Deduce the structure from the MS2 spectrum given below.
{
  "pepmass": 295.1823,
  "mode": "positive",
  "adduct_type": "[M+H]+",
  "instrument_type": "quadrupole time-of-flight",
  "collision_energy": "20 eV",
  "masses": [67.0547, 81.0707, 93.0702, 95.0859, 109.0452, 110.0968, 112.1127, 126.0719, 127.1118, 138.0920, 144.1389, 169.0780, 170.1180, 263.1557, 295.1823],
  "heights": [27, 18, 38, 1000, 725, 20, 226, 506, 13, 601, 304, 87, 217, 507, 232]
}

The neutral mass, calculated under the [M+H]+ assumption, is 295.1823 - 1.0073 = 294.1750 Da.
13 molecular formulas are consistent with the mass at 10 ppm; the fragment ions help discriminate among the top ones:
C16H23FN2O2 +2.3 ppm, 88%
C19H22N2O +6.2 ppm, 64%
C9H20F2N8O +7.5 ppm, 64%
A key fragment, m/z 109.0452, matches C7H6F+ derived from C16H23FN2O2 and has no counterpart in C19H22N2O.
Note: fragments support C16H23FN2O2 best. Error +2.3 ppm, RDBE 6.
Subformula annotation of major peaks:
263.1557 C15H20FN2O+, loss of methanol (CH4O)
170.1180 C9H16NO2+, loss of C7H8FN
144.1389 C8H18NO+, loss of C8H6FNO
126.0719 C7H9FN+, loss of C9H15NO2
112.1127 C7H14N+, loss of C9H10FNO2
109.0452 C7H6F+, loss of C9H18N2O2; fluorobenzyl
95.0859 C7H11+, loss of C9H13FN2O2
Suggested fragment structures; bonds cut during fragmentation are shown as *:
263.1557 *CCC1(CNC(=O)NCc2ccc(F)cc2)CCC1
170.1180 *C(=O)NCC1(CCOC)CCC1
144.1389 *NCC1(CCOC)CCC1
126.0719 *NCc1ccc(F)cc1
Our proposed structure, COCCC1(CNC(=O)NCc2ccc(F)cc2)CCC1, matches the formula C16H23FN2O2.
